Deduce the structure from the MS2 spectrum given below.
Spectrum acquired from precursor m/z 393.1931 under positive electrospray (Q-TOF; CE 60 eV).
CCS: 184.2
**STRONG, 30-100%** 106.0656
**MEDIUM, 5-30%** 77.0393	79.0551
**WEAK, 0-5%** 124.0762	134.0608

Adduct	[M+H]+
Formula	C22H24N4O3
Groups	amide; methoxy; benzene ring; pyridine; piperidine
Smiles	o1nc(-c2ccccc2OC)nc1C1CCN(C(=O)c2ccc(C)c(C)n2)CC1
